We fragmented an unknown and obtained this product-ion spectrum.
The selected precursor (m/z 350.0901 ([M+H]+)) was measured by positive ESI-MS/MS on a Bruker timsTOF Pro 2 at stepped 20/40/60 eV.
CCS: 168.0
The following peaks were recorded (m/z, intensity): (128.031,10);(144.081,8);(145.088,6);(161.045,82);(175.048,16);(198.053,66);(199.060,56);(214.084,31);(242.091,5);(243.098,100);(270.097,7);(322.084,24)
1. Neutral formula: C12H14F3N5O2S
2. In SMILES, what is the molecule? CC(C)(c1nnn(Cc2ncccc2C(F)(F)F)n1)S(C)(=O)=O
